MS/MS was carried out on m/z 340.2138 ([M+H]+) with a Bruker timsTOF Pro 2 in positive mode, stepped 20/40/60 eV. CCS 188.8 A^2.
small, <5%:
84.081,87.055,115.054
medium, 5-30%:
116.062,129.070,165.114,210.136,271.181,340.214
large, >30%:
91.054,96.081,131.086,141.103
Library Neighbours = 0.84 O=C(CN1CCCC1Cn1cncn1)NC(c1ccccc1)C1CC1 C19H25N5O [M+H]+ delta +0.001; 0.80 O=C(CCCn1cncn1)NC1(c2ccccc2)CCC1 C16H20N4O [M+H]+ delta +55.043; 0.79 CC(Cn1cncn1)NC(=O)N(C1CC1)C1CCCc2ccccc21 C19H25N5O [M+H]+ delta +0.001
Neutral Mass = 339.2059
Candidate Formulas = C11H27ClFN9 (+1.0 ppm), C19H25N5O (+1.8 ppm), C19H33NS2 (+3.2 ppm), C14H31FN3O3P (-6.4 ppm); 22 CHNOPSFCl formulas within 10 ppm
Formula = C19H25N5O
Precursor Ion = C19H26N5O+
Fragments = 210.136 C9H16N5O+, 141.103 C7H13N2O+, 131.086 C10H11+, 96.081 C6H10N+, 91.054 C7H7+
Smiles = O=C(CN1CCCC1Cn1cncn1)NC1CCCc2ccccc21
